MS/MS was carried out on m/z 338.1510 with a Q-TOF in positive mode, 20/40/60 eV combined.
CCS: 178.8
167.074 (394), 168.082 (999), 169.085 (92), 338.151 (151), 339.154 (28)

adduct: [M+H]+
candidate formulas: C12H25ClN5O2P (+0.8 ppm), C19H19N3O3 (+3.2 ppm), C10H24N7O2PS (-3.7 ppm); 48 CHNOPSFCl formulas within 10 ppm
formula: C19H19N3O3
fragments: 168.082 C12H10N+; 167.074 C12H9N+
smiles: O=C(CCN1C(=O)CCC1=O)NC(c1ccccc1)c1ccccn1
name: 3-(2,5-dioxopyrrolidin-1-yl)-N-[phenyl(pyridin-2-yl)methyl]propanamide
